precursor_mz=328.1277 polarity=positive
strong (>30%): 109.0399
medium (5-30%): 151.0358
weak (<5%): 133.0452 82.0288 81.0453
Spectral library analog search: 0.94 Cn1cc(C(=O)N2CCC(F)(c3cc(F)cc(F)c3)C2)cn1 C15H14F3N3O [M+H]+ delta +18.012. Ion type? [M+H]+. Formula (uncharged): C15H16F3N3O2. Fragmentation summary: 151.0358 C9H5F2+; 109.0399 C5H5N2O+; 82.0288 C4H4NO+. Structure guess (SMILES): COCC(NC(=O)c1cnn(C)c1)c1cccc(C(F)(F)F)c1. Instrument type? Bruker timsTOF Pro 2. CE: 60 eV. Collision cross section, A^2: 175.1.
